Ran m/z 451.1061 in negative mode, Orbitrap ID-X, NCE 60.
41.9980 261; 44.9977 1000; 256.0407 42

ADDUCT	[M+HCOO]-
NEUTRAL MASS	406.1075
FORMULA	C19H17F3N4OS
FRAGMENTS	41.9980 CNO-
DIAGNOSTIC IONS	41.9980 = cyanate
SMILES	NC(=O)c1cnccc1N1CCC(c2nc3cc(C(F)(F)F)ccc3s2)CC1
